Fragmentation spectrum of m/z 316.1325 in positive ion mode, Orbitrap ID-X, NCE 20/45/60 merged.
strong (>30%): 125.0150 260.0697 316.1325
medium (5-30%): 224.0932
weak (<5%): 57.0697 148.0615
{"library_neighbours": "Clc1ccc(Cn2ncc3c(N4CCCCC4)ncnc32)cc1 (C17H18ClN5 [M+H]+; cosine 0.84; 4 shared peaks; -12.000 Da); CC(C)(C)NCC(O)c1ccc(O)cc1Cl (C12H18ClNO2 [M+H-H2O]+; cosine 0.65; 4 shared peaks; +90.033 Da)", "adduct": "[M+H]+", "candidate_formulas": "C16H18ClN5 (+0.5 ppm), C13H18F5NO2 (-1.7 ppm), C16H17F4NO (+1.9 ppm), C14H14FN7O (+2.7 ppm), C13H19ClFN5O (-3.1 ppm); 20 CHNOPSFCl formulas within 5 ppm", "formula": "C16H18ClN5", "precursor_ion": "C16H19ClN5+", "smiles": "CCC(C)Nc1ncnc2c1cnn2Cc1ccc(Cl)cc1"}
